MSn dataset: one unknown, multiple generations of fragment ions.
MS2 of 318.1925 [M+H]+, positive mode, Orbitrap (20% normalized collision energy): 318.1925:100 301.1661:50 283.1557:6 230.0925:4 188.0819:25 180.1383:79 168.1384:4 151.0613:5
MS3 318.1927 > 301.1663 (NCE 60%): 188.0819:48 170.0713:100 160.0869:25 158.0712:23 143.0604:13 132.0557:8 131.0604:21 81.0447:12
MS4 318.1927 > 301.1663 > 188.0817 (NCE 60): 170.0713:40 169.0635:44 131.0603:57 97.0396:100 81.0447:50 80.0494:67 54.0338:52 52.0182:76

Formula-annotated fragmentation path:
C16H24N5O2+ -(H3N)-> C16H21N4O2+ -(C6H11NO)-> C10H10N3O+
1. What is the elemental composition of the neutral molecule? C16H23N5O2
2. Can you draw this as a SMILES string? C(C(=O)N1CCCC1)C1CCN(c2nccnc2C(N)=O)CC1
